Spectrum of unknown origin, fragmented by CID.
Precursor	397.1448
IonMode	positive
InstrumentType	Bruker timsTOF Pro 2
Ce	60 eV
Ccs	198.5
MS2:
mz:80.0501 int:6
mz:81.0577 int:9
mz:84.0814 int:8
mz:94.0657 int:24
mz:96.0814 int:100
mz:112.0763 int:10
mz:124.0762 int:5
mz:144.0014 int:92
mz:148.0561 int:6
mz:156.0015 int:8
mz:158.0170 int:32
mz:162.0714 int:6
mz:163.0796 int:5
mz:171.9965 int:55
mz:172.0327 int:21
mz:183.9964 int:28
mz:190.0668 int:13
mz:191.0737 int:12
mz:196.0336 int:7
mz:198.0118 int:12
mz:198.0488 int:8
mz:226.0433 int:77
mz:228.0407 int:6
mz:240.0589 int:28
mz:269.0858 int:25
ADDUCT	[M+H]+
FORMULA	C18H22ClFN4O3
SMILES	COC(C)c1noc(CN2CCC(C(=O)Nc3ccc(F)c(Cl)c3)CC2)n1
